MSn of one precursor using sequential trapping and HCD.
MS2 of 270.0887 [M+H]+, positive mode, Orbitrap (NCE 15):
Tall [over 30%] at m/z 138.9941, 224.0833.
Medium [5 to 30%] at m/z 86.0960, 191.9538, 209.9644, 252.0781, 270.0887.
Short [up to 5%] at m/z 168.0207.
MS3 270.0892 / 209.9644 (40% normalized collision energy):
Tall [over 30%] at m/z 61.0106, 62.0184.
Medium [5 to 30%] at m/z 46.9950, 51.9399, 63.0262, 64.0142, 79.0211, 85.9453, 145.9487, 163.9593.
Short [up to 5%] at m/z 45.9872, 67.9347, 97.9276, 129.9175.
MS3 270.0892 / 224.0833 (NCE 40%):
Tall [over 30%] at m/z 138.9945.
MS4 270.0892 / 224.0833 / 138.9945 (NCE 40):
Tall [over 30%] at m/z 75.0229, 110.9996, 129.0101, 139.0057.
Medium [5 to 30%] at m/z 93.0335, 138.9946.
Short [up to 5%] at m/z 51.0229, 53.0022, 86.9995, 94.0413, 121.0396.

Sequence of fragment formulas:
C13H17ClNO3+, minus CH2O2 gives C12H15ClNO+, minus C5H11N gives C7H4ClO+
- Best-fit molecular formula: C13H16ClNO3
- Putative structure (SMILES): C(C)(C)CC(NC(=O)c1ccccc1Cl)C(=O)O
